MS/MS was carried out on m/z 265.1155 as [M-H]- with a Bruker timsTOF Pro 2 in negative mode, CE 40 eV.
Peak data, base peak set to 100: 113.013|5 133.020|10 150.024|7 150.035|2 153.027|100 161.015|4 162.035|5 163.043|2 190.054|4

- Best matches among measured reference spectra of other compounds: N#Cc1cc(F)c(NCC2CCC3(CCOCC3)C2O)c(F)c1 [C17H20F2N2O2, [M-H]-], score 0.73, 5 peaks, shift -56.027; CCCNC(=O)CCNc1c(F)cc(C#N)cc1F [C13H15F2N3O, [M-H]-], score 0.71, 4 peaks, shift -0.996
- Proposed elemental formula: C14H16F2N2O
- SMILES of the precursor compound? CC1(CO)CCCC1Nc1c(F)cc(C#N)cc1F
- Name: 3,5-difluoro-4-{[2-(hydroxymethyl)-2-methylcyclopentyl]amino}benzonitrile
